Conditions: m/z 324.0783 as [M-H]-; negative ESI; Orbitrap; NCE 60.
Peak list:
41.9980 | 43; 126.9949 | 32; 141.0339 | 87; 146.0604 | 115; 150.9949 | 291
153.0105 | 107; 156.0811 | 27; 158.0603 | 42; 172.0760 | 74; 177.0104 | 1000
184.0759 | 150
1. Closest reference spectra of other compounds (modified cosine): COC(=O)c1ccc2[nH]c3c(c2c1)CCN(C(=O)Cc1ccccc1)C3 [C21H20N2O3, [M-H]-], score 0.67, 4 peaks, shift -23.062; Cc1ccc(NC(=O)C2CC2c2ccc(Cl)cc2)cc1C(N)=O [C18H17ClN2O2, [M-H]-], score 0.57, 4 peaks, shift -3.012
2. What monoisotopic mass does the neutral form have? 325.0870
3. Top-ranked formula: C19H16ClNO2
4. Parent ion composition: C19H15ClNO2-
5. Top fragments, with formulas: 184.0759 C12H10NO-; 177.0104 C10H6ClO-; 150.9949 C8H4ClO-
6. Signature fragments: 41.9980 = cyanate
7. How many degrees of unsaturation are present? 12
8. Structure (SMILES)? Cc1cccc(C)c1NC(=O)C1=Cc2cc(Cl)ccc2OC=C1
